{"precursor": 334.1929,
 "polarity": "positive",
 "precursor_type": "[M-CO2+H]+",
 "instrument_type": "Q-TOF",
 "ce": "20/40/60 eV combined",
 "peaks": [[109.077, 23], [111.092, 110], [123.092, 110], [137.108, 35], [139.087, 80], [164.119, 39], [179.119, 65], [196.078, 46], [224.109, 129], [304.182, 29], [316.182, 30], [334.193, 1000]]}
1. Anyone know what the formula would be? C22H23N3O3
2. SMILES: Cn1cccc1CNC(=O)C1CCCN1C(=O)c1ccc2ccccc2c1O
3. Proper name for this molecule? 1-(1-hydroxynaphthalene-2-carbonyl)-N-[(1-methyl-1H-pyrrol-2-yl)methyl]pyrrolidine-2-carboxamide
